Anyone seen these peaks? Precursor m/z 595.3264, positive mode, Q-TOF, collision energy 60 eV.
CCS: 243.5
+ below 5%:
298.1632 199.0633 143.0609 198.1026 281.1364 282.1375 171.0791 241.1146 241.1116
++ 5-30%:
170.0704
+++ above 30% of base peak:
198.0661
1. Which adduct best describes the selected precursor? [2M+H]+
2. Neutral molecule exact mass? 297.1590
3. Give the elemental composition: C16H19N5O
4. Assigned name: N-[3-(2-methylpiperazine-1-carbonyl)phenyl]pyrazin-2-amine
5. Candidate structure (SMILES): C1CN(C(=O)c2cccc(Nc3cnccn3)c2)C(C)CN1
